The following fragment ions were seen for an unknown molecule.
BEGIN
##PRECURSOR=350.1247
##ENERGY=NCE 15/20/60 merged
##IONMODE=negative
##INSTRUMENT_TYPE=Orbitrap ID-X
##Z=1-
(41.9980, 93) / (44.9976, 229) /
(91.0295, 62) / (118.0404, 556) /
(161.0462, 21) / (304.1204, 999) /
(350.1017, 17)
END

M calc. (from [M+HCOO]-): 350.1247 - 44.9982 = 305.1265 Da
Entry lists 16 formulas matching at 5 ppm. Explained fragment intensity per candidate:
C9H16F5N5O -3.3 ppm, 67%
C17H15N5O -3.8 ppm, 100%
C9H17ClFN9 -4.8 ppm, 99%
Equal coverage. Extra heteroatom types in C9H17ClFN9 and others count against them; C17H15N5O stands (-3.8 ppm, RDBE 13).
Diagnostic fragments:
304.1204 C17H14N5O-, loss of formic acid from the adduct (CH2O2)
118.0404 C6H4N3-, loss of C12H12N2O3
41.9980 CNO-, loss of C17H16N4O2; cyanate
Output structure O=C(NCCc1c[nH]c2ccccc12)c1ccc2nccn2n1, formula C17H15N5O.
